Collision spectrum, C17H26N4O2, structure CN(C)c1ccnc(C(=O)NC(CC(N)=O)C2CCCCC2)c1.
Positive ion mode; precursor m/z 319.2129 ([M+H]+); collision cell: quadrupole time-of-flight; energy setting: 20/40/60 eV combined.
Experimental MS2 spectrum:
Peak m/z|rel_int|Annotation
319.214|100|C17H27N4O2+
302.187|44|C17H24N3O2+
260.176|61|C15H22N3O+
242.166|8|C15H20N3+
166.098|51|C8H12N3O+
149.073|12|C8H9N2O+
121.077|69|C7H9N2+
95.086|7|C7H11+
CCS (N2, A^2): 180.7
